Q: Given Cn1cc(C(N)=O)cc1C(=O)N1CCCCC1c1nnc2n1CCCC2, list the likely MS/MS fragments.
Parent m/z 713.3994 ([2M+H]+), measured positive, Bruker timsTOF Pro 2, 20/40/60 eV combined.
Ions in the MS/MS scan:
INTENSE (over 30%):
357.204
MODERATE (5 to 30%):
151.051 274.131 340.177 234.124 124.088
FAINT (up to 5%):
233.141
